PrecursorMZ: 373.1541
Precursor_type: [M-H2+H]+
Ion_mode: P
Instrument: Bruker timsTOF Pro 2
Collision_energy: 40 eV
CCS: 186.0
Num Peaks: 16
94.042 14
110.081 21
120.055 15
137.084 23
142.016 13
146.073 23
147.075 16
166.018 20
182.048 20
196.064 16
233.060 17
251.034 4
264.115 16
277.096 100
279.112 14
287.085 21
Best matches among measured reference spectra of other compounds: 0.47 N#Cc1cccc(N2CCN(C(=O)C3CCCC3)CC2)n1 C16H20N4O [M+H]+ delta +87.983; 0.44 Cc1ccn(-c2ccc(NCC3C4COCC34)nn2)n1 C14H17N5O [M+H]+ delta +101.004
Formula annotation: C18H23ClN6O
Q: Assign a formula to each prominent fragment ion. 277.096 C12H14ClN6+, 182.048 C8H9ClN3+, 166.018 C7H5ClN3+
Best-matching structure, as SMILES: O=C(Nc1c[nH]nc1C1CCCN(c2ncc(Cl)cn2)C1)C1CCCC1
